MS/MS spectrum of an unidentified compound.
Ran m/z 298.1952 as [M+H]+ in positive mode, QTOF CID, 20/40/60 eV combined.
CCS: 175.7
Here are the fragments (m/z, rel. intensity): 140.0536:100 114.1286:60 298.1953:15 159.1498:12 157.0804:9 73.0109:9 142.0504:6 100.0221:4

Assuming [M+H]+, subtracting the adduct gives 298.1952 - 1.0073 = 297.1879 Da for the neutral.
Mass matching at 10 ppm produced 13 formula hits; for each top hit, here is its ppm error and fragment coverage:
C15H27N3OS +1.5 ppm, 97%
C12H28FN3O2S -2.4 ppm, 40%
C10H22F3N7 -3.2 ppm, 36%
C8H24FN9S +6.7 ppm, 47%
On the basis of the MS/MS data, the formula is C15H27N3OS (+1.5 ppm; 4 rings and double bonds).
Fragments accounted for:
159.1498 C8H19N2O+, loss of C7H9NS
157.0804 C7H13N2S+, loss of C8H15NO
140.0536 C7H10NS+, loss of C8H18N2O
114.1286 C7H16N+, loss of C8H12N2OS
100.0221 C4H6NS+, loss of C11H22N2O
The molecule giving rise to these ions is CNC(CC(C)(C)C)C(=O)NC(C)(C)c1ncc(C)s1 (C15H27N3OS).
